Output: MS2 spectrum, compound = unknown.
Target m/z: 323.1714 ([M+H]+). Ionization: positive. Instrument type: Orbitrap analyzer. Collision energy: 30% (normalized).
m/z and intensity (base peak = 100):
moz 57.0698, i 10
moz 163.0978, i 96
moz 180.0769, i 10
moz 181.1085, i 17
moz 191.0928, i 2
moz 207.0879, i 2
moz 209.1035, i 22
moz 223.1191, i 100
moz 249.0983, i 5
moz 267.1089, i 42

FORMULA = C15H22N4O4
SMILES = COC(=O)c1cncc(N2CCN(C(=O)OC(C)(C)C)CC2)n1
